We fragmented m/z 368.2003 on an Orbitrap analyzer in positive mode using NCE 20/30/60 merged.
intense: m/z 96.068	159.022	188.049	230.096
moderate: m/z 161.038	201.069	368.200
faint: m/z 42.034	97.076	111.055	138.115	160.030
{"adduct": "[M+H]+", "candidate_formulas": "C18H29N3O3S (+0.2 ppm), C16H23F2N7O (-0.5 ppm), C15H27F6NO2 (-4.3 ppm); 25 CHNOPSFCl formulas within 5 ppm", "formula": "C18H29N3O3S", "rdbe": "6", "groups": "sulfonamide; pyrazole", "smiles": "Cc1nn(C(C)C)c(C)c1S(=O)(=O)N1CC2(CCOCC2)C1C1CC1", "name": "1-cyclopropyl-2-{[3,5-dimethyl-1-(propan-2-yl)-1H-pyrazol-4-yl]sulfonyl}-7-oxa-2-azaspiro[3.5]nonane"}
